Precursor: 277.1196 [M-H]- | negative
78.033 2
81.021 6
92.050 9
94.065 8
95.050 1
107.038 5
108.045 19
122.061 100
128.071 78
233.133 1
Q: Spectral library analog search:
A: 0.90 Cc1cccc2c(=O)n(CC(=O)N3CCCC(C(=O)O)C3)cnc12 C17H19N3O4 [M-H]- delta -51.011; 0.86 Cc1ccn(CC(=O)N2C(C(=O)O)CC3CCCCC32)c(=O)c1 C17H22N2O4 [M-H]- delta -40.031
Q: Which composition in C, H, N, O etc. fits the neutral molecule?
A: C14H18N2O4
Q: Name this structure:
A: 1-[2-(3-methyl-2-oxo-1,2-dihydropyridin-1-yl)acetyl]piperidine-3-carboxylic acid
Q: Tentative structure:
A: c1ccc(C)c(=O)n1CC(=O)N1CCCC(C(=O)O)C1
Q: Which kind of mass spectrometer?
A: Bruker timsTOF Pro 2
Q: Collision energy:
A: 40 eV
Q: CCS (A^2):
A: 177.4
